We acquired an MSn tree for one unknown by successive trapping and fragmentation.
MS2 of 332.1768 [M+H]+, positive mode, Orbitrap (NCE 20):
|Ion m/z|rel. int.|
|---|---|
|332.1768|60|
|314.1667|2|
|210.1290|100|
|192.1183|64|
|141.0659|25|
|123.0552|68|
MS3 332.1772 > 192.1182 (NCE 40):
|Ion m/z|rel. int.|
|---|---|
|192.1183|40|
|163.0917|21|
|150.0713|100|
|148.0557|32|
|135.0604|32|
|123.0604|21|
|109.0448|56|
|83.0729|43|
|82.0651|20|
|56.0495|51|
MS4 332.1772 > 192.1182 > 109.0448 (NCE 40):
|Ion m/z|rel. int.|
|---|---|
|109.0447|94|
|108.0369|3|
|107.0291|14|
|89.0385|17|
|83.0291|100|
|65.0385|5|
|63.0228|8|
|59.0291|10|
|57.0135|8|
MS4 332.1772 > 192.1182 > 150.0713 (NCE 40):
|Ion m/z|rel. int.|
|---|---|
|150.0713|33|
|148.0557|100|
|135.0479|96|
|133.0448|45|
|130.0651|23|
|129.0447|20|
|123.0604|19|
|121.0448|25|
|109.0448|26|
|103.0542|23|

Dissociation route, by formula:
C18H23FN3O2+ -(C6H8N2O2)-> C12H15FN+ -(C5H9N)-> C7H6F+
C18H23FN3O2+ -(C6H8N2O2)-> C12H15FN+ -(C3H6)-> C9H9FN+
- Neutral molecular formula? C18H22FN3O2
- Which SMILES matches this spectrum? O=C(CCc1cnc[nH]1)N1CCC(O)(Cc2ccccc2F)CC1
